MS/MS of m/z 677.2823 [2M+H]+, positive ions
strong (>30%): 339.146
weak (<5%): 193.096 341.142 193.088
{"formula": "C18H18N4O3", "precursor_ion": "C36H37N8O6+", "fragments": "339.146 C18H19N4O3+; 193.096 C10H13N2O2+", "groups": "amide; benzene ring; piperidine", "smiles": "Cc1cc(C(=O)N2CCCCC2c2nc(-c3ccccc3)no2)on1", "instrument": "Bruker timsTOF Pro 2", "collision_energy": "20 eV"}
